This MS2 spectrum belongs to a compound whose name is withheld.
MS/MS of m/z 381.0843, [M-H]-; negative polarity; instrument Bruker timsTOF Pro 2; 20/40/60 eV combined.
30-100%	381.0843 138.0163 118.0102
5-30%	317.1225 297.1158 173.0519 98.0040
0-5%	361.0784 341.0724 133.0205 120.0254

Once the [M-H]- adduct is accounted for, M = 381.0843 + 1.0073 = 382.0916 Da.
Candidates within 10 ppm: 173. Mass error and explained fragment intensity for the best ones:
C17H20FN2O3PS -0.1 ppm, 98%
C18H20ClFN2O2S -0.6 ppm, 98%
C16H16F2N4O3S +1.2 ppm, 100%
C13H17F3N4O4S -1.8 ppm, 100%
Coverage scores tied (C16H16F2N4O3S, C13H17F3N4O4S); formula set to C16H16F2N4O3S (+1.2 ppm, RDBE 10).
Fragment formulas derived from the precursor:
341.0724 C16H13N4O3S-, loss of F2H2
138.0163 C7H2F2N-, loss of C9H13N3O3S
120.0254 C7H3FN-, loss of C9H12FN3O3S
118.0102 C7HFN-, loss of C9H14FN3O3S
98.0040 C7N-, loss of C9H15F2N3O3S
Here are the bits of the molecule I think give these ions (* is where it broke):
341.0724 *c1cc(C#N)cc(*)c1S(=O)(=O)NC1CCOC1c1cnn(CC)c1
138.0163 *c1c(F)cc(C#N)cc1F
Verdict: Fc1cc(C#N)cc(F)c1S(=O)(=O)NC1CCOC1c1cnn(CC)c1 (formula C16H16F2N4O3S).
